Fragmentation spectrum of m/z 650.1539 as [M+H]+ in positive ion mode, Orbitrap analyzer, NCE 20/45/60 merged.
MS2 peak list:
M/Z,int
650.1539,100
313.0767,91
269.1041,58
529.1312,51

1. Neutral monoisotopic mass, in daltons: 649.1443
2. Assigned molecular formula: C31H25F2N5O7S
3. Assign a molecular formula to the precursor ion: C31H26F2N5O7S+
4. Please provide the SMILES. COc1ncc(-c2ccc3c(Nc4cc(Oc5cc(F)cc(F)c5)cc(C(=O)O)c4)c(S(=O)(=O)NC4CC4)cnc3c2)c(OC)n1
